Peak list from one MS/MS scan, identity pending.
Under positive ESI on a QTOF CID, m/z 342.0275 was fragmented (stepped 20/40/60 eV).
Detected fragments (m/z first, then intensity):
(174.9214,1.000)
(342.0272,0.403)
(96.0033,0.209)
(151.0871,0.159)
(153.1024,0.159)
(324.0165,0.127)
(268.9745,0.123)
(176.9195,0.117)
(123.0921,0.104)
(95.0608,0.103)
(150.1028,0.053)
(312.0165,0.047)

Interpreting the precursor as [M+H]+ gives M = 342.0275 - 1.0073, i.e. 341.0202 Da.
Allowing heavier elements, C13H16BrN3OS fits at +1.4 ppm (RDBE 7).
Reading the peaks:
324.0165 C13H15BrN3S+, loss of water (H2O)
312.0165 C12H15BrN3S+, loss of formaldehyde (CH2O)
174.9214 C5H4BrS+, loss of C8H13N3O
153.1024 C8H13N2O+, loss of C5H4BrNS
151.0871 C8H11N2O+, loss of C5H6BrNS
150.1028 C8H12N3+, loss of C5H5BrOS
123.0921 C7H11N2+, loss of C6H6BrNOS
96.0033 C5H4S+, loss of C8H13BrN3O
95.0608 C5H7N2+, loss of C8H10BrNOS
Verdict: Cn1ccnc1C1OCCC1NCc1csc(Br)c1 (formula C13H16BrN3OS).
